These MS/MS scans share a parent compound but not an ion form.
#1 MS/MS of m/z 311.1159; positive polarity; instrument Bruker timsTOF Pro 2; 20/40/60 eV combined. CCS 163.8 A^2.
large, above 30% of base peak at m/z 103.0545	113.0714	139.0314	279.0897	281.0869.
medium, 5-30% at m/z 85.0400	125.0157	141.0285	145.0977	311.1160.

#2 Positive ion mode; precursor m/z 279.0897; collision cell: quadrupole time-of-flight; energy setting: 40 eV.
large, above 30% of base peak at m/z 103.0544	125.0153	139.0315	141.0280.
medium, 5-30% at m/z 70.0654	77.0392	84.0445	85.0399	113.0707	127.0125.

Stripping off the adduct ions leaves 310.1086 from 311.1159 as [M+H]+, 310.1086 from 279.0897 as [M+H-CH3OH]+.
FORMULA	C15H19ClN2O3
FRAGMENTS	from the [M+H]+ precursor, 279.0897 C14H16ClN2O2+, 139.0314 C8H8Cl+, 125.0157 C7H6Cl+, 113.0714 C5H9N2O+, 103.0545 C8H7+
SMILES	COC(=O)N1CCC(NC(=O)CCc2cccc(Cl)c2)C1
